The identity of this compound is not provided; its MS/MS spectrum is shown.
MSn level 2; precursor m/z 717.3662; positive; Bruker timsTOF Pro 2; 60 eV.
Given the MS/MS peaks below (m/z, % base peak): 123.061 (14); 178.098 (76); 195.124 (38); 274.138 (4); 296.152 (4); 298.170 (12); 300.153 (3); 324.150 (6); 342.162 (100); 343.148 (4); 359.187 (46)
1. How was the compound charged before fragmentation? [2M+H]+
2. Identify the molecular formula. C19H23FN4O2
3. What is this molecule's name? 2-{1-[3-(2-fluorophenyl)butanoyl]piperidin-4-yl}-1H-imidazole-4-carboxamide
4. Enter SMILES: C1CN(C(=O)CC(C)c2ccccc2F)CCC1c1nc(C(N)=O)c[nH]1
